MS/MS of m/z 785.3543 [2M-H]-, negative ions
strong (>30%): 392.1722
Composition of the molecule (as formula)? C21H23N5O3
Q: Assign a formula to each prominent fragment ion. 392.1722 C21H22N5O3-
Which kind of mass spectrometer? Bruker timsTOF Pro 2
Energy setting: 40 eV
CCS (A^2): 272.7
